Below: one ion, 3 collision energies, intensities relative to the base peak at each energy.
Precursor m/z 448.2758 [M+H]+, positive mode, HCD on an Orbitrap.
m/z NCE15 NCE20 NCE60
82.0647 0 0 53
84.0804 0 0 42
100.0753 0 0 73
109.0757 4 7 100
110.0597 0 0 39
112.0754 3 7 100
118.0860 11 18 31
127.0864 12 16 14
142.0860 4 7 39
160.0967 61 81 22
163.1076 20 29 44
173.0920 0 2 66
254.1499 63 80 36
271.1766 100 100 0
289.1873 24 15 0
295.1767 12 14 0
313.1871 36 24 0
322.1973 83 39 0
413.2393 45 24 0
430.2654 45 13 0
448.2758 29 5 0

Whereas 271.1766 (C12H23N4O3+) is the most intense fragment under gentle conditions, 109.0757 (C6H9N2+) prevails under harsh ones.
{"fragments": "430.2654 C19H36N5O6+; 413.2393 C19H33N4O6+; 322.1973 C13H28N3O6+; 313.1871 C14H25N4O4+; 295.1767 C14H23N4O3+; 289.1873 C12H25N4O4+; 271.1766 C12H23N4O3+; 254.1499 C12H20N3O3+", "formula": "C19H37N5O7", "class": "Organic oxygen compounds > Organooxygen compounds > Carbohydrates and carbohydrate conjugates", "name": "sisomicin", "smiles": "CNC1C(O)C(OC2C(N)CC(N)C(OC3OC(CN)=CCC3N)C2O)OCC1(C)O", "reported_from": "Micromonospora inyonensis"}
